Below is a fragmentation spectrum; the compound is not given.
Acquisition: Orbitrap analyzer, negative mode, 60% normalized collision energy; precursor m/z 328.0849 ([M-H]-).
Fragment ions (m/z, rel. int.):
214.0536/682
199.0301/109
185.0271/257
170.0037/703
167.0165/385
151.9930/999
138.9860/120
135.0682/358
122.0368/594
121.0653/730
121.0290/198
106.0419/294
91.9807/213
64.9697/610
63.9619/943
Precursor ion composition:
C14H18NO6S-
Ion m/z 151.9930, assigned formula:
C7H4O2S-
Best-fit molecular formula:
C14H19NO6S
What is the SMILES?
C1COCC1N(C)S(=O)(=O)c1ccc(OC)cc1CC(=O)O
